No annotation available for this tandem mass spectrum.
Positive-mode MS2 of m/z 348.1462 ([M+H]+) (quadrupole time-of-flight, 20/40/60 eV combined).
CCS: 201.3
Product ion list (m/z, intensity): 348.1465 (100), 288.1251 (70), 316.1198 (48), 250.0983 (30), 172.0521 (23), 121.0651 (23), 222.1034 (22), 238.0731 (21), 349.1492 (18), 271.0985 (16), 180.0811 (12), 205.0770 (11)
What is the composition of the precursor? C19H18N5O2+. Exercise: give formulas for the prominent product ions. 316.1198 C18H14N5O+; 288.1251 C17H14N5+; 271.0985 C17H11N4+; 238.0731 C12H8N5O+; 121.0651 C8H9O+. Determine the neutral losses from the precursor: CH4O (methanol) to 316.1198. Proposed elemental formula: C19H17N5O2. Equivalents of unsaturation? 14. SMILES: COC(C(=O)Nc1ccc(-n2cc(C#N)c(N)n2)cc1)c1ccccc1.
